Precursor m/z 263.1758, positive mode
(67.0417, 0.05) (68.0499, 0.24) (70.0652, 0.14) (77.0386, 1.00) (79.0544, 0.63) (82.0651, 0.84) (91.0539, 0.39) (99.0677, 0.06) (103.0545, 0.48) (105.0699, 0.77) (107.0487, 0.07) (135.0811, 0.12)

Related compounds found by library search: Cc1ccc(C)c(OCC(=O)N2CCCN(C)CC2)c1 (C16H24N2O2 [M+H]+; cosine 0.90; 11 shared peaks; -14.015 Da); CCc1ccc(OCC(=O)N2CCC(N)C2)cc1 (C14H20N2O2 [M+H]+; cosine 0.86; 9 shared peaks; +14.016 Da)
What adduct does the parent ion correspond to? [M+H]+
Which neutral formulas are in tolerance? C15H22N2O2 (+1.5 ppm), C10H23ClN6 (+4.8 ppm), C14H27ClO2 (-5.5 ppm), C8H19FN8O (+7.4 ppm); 7 CHNOPSFCl formulas within 10 ppm
Based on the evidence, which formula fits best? C15H22N2O2
Diagnostic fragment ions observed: 77.0386 = phenyl
Structure, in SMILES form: Cc1ccc(OCC(=O)N2CCCNCC2)c(C)c1
MS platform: Bruker timsTOF Pro 2
Energy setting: 60 eV
CCS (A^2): 158.4
